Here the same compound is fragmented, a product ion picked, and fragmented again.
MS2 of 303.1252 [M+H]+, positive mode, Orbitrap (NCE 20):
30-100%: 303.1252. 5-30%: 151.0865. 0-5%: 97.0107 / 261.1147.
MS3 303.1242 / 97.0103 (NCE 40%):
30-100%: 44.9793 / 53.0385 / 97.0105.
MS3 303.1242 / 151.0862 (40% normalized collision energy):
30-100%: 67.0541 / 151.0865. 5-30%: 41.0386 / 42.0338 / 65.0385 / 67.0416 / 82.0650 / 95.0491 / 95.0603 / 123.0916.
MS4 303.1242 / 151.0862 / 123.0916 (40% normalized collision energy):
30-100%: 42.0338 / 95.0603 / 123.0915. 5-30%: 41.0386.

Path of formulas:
C15H16FN4O2+, minus C7H5FN2O gives C8H11N2O+, minus CO gives C7H11N2+
1. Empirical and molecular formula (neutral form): C15H15FN4O2
2. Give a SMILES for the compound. Cc1nnc(C2CCCN(c3nc4ccc(F)cc4o3)C2)o1
